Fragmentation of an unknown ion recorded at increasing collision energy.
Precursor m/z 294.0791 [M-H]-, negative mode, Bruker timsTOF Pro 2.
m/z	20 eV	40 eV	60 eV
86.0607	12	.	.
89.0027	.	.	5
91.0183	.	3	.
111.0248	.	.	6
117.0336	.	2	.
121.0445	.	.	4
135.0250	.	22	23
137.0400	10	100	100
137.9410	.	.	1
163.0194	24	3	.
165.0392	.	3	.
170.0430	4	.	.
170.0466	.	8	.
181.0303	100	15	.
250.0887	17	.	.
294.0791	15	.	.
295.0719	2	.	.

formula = C14H14FNO5
smiles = O=C(O)C1COCCN1C(=O)C1Cc2cc(F)ccc2O1
